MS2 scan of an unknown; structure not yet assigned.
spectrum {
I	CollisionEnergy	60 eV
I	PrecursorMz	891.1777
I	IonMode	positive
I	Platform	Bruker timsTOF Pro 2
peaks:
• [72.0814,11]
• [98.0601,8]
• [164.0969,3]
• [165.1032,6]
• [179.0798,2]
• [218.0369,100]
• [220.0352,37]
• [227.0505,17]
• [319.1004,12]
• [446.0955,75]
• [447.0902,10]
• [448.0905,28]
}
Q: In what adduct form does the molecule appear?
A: [2M+H]+
Q: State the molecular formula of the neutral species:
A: C21H20ClN3O4S
Q: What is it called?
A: N-[4-(2-chlorophenoxy)phenyl]-5-(pyrrolidine-1-carbonyl)-1H-pyrrole-3-sulfonamide
Q: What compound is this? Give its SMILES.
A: O=C(c1cc(S(=O)(=O)Nc2ccc(Oc3ccccc3Cl)cc2)c[nH]1)N1CCCC1
